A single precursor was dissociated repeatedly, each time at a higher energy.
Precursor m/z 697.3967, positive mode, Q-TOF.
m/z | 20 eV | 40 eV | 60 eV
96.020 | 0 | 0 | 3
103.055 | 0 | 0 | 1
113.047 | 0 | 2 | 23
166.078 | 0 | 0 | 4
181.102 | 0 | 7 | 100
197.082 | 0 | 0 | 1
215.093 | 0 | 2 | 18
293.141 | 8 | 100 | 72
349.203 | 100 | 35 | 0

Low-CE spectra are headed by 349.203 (C21H25N4O+); high-CE spectra are headed by 181.102 (C14H13+).
1. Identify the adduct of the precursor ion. [2M+H]+
2. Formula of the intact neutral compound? C21H24N4O
3. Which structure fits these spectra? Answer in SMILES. CC(C)(C)n1cnc(C(=O)NCC(c2ccccc2)c2ccccc2)n1
